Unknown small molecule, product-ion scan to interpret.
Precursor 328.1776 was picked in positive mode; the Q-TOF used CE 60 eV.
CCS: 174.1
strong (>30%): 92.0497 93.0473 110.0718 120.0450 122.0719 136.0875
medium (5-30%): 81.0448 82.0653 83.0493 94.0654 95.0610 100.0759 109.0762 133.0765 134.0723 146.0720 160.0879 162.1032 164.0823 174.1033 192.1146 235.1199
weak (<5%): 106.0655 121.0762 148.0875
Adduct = [M+H]+
Neutral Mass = 327.1695
Precursor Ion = C17H22N5O2+
Fragments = 162.1032 C9H12N3+; 136.0875 C7H10N3+; 134.0723 C7H8N3+; 122.0719 C6H8N3+; 120.0450 C7H6NO+; 110.0718 C5H8N3+; 95.0610 C5H7N2+; 92.0497 C6H6N+
Formula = C17H21N5O2
Rdbe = 10
Groups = amide, aniline nitrogen, pyridine, pyrimidine
Smiles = Cc1nccc(NC2COCCC2NC(=O)Cc2cccnc2)n1
